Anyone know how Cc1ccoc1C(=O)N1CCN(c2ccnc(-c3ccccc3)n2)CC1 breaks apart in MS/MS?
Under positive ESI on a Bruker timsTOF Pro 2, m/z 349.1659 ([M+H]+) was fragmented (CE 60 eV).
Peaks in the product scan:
```
77.0385 = 4;
79.0543 = 3;
81.0336 = 3;
95.0604 = 3;
104.0495 = 4;
107.0491 = 6;
109.0286 = 100;
155.0607 = 5;
156.0682 = 3;
157.0753 = 3;
170.0837 = 2;
171.0911 = 2;
178.0864 = 7;
198.1025 = 4
```
